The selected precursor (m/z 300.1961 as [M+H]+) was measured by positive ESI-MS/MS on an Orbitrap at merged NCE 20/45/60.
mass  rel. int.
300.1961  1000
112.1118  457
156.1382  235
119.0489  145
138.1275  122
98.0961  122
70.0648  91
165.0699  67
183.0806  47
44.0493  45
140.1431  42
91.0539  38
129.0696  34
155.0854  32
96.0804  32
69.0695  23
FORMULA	C19H25NO2
FRAGMENTS	156.1382 C9H18NO+; 138.1275 C9H16N+; 112.1118 C7H14N+; 98.0961 C6H12N+; 70.0648 C4H8N+
SMILES	CC1CCN(CC(O)COc2ccc3ccccc3c2)CC1
